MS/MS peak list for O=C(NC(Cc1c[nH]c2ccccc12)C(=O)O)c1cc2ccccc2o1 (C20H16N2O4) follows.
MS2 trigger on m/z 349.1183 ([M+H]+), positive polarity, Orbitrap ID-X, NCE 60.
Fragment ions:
145.028, int 100 | 130.065, int 41 | 91.054, int 21 | 144.081, int 19 | 170.060, int 13 | 118.065, int 13 | 89.038, int 13 | 146.060, int 9 |
131.049, int 9 | 142.065, int 7 | 115.054, int 7 | 132.081, int 6 | 160.076, int 4 | 143.073, int 4 | 144.044, int 4 | 117.070, int 3 |
158.084, int 2 | 158.060, int 2 | 186.055, int 2
